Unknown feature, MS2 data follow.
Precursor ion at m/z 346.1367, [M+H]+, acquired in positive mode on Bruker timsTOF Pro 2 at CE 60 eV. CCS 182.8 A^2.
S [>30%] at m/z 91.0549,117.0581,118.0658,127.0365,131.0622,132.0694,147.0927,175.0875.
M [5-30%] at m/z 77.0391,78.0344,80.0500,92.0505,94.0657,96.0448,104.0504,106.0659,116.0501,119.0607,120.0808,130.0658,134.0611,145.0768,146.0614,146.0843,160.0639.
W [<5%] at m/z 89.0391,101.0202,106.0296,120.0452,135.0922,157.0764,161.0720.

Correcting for [M+H]+, the parent compound comes out at 346.1367 - 1.0073 = 345.1294 Da.
Elemental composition C18H17F2N3O2 (+1.6 ppm, RDBE 11), picked from 66 formulas within 10 ppm.
What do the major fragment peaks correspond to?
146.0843 C9H10N2+, loss of C9H8F2NO2
127.0365 C7H5F2+, loss of C11H13N3O2
120.0808 C8H10N+, loss of C10H8F2N2O2
96.0448 C5H6NO+, loss of C13H12F2N2O
80.0500 C5H6N+, loss of C13H12F2N2O2
The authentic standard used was 2-(2,6-difluorophenyl)-N-[(2S,3R)-1-methyl-5-oxo-2-(pyridin-3-yl)pyrrolidin-3-yl]acetamide, C18H17F2N3O2, SMILES CN1C(=O)CC(NC(=O)Cc2c(F)cccc2F)C1c1cccnc1.
